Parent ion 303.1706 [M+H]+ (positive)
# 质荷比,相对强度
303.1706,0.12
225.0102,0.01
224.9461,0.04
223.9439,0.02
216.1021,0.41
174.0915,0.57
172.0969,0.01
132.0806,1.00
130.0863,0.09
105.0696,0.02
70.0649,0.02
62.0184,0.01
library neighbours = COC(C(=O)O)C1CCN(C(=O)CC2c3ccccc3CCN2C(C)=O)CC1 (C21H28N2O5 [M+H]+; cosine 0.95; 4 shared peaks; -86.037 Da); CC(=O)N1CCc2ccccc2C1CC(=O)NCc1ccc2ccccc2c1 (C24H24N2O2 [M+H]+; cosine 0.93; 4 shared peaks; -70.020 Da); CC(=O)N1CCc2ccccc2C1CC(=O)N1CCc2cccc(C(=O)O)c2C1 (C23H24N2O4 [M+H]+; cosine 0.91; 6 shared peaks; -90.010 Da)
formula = C17H22N2O3
fragments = 216.1021 C13H14NO2+; 174.0915 C11H12NO+; 132.0806 C9H10N+; 130.0863 C6H12NO2+
smiles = CC(=O)N1CCc2ccccc2C1CC(=O)N1CC(C)(O)C1
instrument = Orbitrap ID-X
collision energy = merged NCE 15/20/60
